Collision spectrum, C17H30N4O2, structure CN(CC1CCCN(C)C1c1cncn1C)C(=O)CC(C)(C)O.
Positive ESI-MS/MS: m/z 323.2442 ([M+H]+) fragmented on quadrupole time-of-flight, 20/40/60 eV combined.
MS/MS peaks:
323.2446 (rel. int. 100), 110.0974 (rel. int. 86), 192.1506 (rel. int. 28), 305.2346 (rel. int. 18), 135.0930 (rel. int. 9), 83.0611 (rel. int. 8), 180.1508 (rel. int. 8)
CCS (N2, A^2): 174.2
